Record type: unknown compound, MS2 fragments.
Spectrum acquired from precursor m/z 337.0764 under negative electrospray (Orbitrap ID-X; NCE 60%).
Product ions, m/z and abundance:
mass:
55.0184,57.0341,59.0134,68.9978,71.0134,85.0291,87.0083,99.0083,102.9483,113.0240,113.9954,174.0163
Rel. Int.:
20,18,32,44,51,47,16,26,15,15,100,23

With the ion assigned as [M-H]-, the free molecule has mass 337.0764 + 1.0073 = 338.0837.
Tolerance 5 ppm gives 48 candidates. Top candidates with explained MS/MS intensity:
C13H19FO7S +0.4 ppm, 96%
C11H13F3N4O5 -0.4 ppm, 96%
C12H18O11 -3.7 ppm, 96%
C16H18O6S +3.7 ppm, 96%
C8H14F4N4O6 -3.8 ppm, 96%
Candidate C12H18O11 preferred (-3.7 ppm, RDBE 4); candidates such as C16H18O6S achieve the same coverage only with more heteroatom kinds.
Key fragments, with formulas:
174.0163 C6H6O6-, loss of C6H11O5
113.9954 C4H2O4-, loss of C8H15O7
99.0083 C4H3O3-, loss of C8H14O8
85.0291 C4H5O2-, loss of C8H12O9
71.0134 C3H3O2-, loss of C9H14O9
68.9978 C3HO2-, loss of C9H16O9
59.0134 C2H3O2-, loss of C10H14O9; acetate or sugar cross-ring ion
57.0341 C3H5O-, loss of C9H12O10
55.0184 C3H3O-, loss of C9H14O10
Suggested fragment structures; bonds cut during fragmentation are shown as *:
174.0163 *OC1=C(O)C(C(O)CO)OC1=O
113.9954 *OC1=C(O)C(*)OC1=O
99.0083 *C1=C(O)C(*)OC1=O
59.0134 *C(O)CO
Answer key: ascorbyl glucoside (C12H18O11); SMILES O=C1OC(C(O)CO)C(O)=C1OC1OC(CO)C(O)C(O)C1O
Which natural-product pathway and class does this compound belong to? Carbohydrates > Saccharides > Monosaccharides
Literature-reported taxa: Lycium barbarum
